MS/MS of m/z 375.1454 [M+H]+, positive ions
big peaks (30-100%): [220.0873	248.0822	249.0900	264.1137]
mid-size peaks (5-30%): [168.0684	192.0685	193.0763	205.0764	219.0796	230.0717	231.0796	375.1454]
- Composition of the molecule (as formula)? C21H18N4O3
- Fragmentation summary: 264.1137 C16H14N3O+, 248.0822 C15H10N3O+, 220.0873 C14H10N3+
- What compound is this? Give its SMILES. COc1ccc2c(n1)c(CCNC(=O)c1ccco1)c1n2Cc2cccnc2-1
- What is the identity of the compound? nmdpef
- MS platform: Orbitrap ID-X, MSn scans merged into one pseudo-MS2
- Which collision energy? NCE 20/40/45/60 merged
